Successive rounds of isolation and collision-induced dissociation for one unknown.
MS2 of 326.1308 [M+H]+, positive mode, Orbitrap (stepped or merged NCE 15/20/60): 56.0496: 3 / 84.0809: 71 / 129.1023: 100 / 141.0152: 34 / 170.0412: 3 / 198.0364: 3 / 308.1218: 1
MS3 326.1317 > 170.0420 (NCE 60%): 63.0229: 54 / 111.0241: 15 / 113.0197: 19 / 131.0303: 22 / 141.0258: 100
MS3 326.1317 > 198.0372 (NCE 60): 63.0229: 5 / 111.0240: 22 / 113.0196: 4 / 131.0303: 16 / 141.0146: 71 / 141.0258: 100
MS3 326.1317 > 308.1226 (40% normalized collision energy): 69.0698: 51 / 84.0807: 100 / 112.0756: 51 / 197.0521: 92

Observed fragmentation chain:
C15H18F2N3O3+ -(C7H12N2O2)-> C8H6F2NO+
C15H18F2N3O3+ -(C6H12N2O)-> C9H6F2NO2+
C15H18F2N3O3+ -(H2O)-> C15H16F2N3O2+
formula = C15H17F2N3O3
smiles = O=C(CNC(=O)c1ccc(F)c(F)c1)NC1CCCCNC1=O
